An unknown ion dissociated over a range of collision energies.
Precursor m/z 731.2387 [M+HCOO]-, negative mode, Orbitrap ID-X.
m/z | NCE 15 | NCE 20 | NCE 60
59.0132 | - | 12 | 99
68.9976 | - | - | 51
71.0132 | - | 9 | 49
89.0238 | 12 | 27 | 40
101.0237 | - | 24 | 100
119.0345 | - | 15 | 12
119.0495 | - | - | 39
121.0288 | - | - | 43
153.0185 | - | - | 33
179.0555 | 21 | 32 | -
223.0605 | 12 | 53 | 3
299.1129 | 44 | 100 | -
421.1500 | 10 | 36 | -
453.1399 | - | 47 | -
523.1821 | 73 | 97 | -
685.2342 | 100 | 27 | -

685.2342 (C31H41O17-) rules the low-energy spectrum, and 101.0237 (C4H5O3-) rules the high-energy one.
1. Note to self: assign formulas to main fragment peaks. 685.2342 C31H41O17-, 523.1821 C25H31O12-, 453.1399 C21H25O11-, 421.1500 C21H25O9-, 299.1129 C14H19O7-, 223.0605 C11H11O5-, 179.0555 C6H11O6-, 153.0185 C7H5O4-
2. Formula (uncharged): C31H42O17
3. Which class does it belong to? Saccharolipids
4. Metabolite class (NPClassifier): Terpenoids / Monoterpenoids
5. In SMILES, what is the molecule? CC=C1C(OC2OC(CO)C(O)C(O)C2O)OC=C(C(=O)OC)C1CC(=O)OCC1OC(OCCc2ccc(O)cc2)C(O)C(O)C1O
6. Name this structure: Nuezhenide
7. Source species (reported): Ligustrum lucidum, Ligustrum japonicum, Syringa vulgaris, among others
